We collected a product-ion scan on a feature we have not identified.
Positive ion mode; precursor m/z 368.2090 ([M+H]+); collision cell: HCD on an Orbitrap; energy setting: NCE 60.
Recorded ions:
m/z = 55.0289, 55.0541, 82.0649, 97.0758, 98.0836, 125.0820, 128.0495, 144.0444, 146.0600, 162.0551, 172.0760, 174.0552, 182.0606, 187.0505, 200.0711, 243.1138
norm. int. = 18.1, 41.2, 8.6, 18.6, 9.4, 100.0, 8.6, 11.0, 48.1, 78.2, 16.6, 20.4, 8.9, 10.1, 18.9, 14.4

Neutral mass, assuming [M+H]+: 368.2090 - 1.0073 = 367.2017 Da.
My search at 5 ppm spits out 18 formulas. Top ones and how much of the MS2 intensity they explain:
C17H26FN5O3 -0.7 ppm, 91%
C20H25N5O2 +2.4 ppm, 100%
C12H30ClN9S -4.4 ppm, 86%
C15H26ClN9 +4.8 ppm, 88%
We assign C20H25N5O2, which fits the MS/MS peaks best (+2.4 ppm; RDBE = 11).
Top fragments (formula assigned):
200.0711 C12H10NO2+, loss of C8H16N4
182.0606 C12H8NO+, loss of C8H18N4O
174.0552 C10H8NO2+, loss of C10H18N4
172.0760 C11H10NO+, loss of C9H16N4O
162.0551 C9H8NO2+, loss of C11H18N4
146.0600 C9H8NO+, loss of C11H18N4O
144.0444 C9H6NO+, loss of C11H20N4O
125.0820 C5H9N4+, loss of C15H17NO2
55.0541 C4H7+, loss of C16H19N5O2
Portions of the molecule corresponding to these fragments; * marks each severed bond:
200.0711 *CCCOc1ccc2[nH]c(=O)ccc2c1
174.0552 *COc1ccc2[nH]c(=O)ccc2c1
162.0551 *Oc1ccc2[nH]c(=O)ccc2c1
146.0600 *c1ccc2[nH]c(=O)ccc2c1
Compound: 3,4-Dehydro Cilostazol. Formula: C20H25N5O2. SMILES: O=c1ccc2cc(OCCCCc3nnnn3C3CCCCC3)ccc2[nH]1.
Can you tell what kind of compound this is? Quinolones and derivatives
